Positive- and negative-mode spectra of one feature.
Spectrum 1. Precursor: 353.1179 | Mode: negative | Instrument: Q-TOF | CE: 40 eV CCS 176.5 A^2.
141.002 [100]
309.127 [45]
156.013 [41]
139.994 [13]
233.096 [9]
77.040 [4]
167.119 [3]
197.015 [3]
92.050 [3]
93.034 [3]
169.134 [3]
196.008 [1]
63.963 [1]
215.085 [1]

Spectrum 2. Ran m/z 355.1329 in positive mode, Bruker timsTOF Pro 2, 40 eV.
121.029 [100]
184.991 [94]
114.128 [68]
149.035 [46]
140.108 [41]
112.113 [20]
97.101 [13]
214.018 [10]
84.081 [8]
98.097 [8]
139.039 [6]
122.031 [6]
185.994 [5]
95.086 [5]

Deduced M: 354.1252 from 353.1179 as [M-H]-, 354.1256 from 355.1329 as [M+H]+.
What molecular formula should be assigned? C16H22N2O5S. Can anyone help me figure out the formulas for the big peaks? from the [M+H]+ precursor, 184.991 C7H5O4S+, 140.108 C8H14NO+, 121.029 C7H5O2+, 114.128 C7H16N+, 112.113 C7H14N+. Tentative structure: CC1CCCCN(C(=O)CNS(=O)(=O)c2ccc(C(=O)O)cc2)C1.
